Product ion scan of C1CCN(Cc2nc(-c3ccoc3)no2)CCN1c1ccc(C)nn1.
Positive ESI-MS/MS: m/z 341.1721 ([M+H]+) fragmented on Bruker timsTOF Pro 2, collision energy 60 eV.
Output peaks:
80.051 (5) (C5H6N+)
93.045 (17) (C5H5N2+)
95.061 (14) (C5H7N2+)
109.077 (8) (C6H9N2+)
110.072 (12) (C5H8N3+)
120.056 (5) (C6H6N3+)
121.040 (8) (C6H5N2O+)
121.076 (6) (C7H9N2+)
122.072 (100) (C6H8N3+)
134.073 (11) (C7H8N3+)
136.087 (17) (C7H10N3+)
148.088 (21) (C8H10N3+)
150.103 (51) (C8H12N3+)
160.087 (5) (C9H10N3+)
162.103 (70) (C9H12N3+)
176.119 (9) (C10H14N3+)
